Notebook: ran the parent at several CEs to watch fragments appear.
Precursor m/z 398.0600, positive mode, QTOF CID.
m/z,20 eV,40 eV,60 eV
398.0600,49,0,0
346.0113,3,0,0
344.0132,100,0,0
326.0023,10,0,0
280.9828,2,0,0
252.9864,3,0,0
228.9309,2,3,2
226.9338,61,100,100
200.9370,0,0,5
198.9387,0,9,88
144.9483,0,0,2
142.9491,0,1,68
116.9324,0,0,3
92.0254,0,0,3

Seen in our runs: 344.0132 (C13H15BrNO5+) tops the low-energy scan, 226.9338 (C8H4BrO3+) tops the high-energy scan.
Ionization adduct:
[M+H]+
Label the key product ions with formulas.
344.0132 C13H15BrNO5+; 226.9338 C8H4BrO3+; 198.9387 C7H4BrO2+; 142.9491 C5H4Br+
Neutral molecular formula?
C17H20BrNO5
Identify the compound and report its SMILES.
O=C(c1cc(Br)c2c(c1)OCO2)N1CCOC(COCC2CC2)C1
